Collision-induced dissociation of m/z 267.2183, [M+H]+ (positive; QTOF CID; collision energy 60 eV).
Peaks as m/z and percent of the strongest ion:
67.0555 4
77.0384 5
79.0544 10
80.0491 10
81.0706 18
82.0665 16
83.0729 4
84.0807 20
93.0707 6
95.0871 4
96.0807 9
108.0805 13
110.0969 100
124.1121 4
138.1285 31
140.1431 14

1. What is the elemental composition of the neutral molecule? C14H26N4O
2. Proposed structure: Cc1nnc(C(C)N2CCC(CCN(C)C)CC2)o1
3. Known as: dimethyl(2-{1-[1-(5-methyl-1,3,4-oxadiazol-2-yl)ethyl]piperidin-4-yl}ethyl)amine
